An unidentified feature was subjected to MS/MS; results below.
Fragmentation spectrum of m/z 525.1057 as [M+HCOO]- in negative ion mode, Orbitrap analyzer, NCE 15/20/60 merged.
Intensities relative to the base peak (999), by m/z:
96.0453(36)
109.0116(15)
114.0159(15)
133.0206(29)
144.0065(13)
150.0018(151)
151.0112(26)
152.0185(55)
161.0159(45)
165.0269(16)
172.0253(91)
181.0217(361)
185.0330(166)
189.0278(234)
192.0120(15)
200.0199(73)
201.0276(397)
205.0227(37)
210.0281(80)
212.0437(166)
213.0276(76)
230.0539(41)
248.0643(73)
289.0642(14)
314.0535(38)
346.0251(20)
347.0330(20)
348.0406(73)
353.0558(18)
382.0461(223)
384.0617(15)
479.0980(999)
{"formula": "C21H19F3N4O4S", "smiles": "Cc1cc(CSc2ccccc2C(=O)NCCNc2ccc(C(F)(F)F)cc2[N+](=O)[O-])on1"}
